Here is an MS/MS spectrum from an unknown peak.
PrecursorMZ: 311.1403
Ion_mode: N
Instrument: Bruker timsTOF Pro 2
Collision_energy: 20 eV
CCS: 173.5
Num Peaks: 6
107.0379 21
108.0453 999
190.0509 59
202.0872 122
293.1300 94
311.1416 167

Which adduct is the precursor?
[M-H]-
Predicted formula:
C18H20N2O3
Predicted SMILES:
CC(NC(=O)CCC(=O)Nc1ccccc1O)c1ccccc1
